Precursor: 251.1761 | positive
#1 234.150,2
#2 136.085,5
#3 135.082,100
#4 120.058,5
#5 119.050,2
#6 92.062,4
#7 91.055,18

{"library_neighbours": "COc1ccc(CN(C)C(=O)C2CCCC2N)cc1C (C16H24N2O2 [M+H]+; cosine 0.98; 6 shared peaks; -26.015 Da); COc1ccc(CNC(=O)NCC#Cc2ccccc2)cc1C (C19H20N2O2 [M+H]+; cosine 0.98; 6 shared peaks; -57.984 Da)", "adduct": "[M+H]+", "formula": "C14H22N2O2", "fragments": "135.082 C9H11O+; 120.058 C8H8O+; 91.055 C7H7+", "groups": "amide; methoxy; primary amine; benzene ring", "smiles": "c1(OC)ccc(CN(C)C(=O)CCCN)cc1C", "instrument": "Bruker timsTOF Pro 2", "collision_energy": "stepped 20/40/60 eV", "ccs": "167.3"}
